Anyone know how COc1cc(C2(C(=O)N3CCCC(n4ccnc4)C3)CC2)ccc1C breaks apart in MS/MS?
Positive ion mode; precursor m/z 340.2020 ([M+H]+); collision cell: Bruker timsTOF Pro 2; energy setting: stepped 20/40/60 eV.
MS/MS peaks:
high (above 30% of base peak) | 161.0969 [C11H13O+], 272.1652 [C17H22NO2+], 340.2026 [C20H26N3O2+]
mid (5-30%) | 91.0541 [C7H7+], 105.0701 [C8H9+], 131.0494 [C9H7O+], 146.0731 [C8H8N3+], 189.0918 [C12H13O2+]
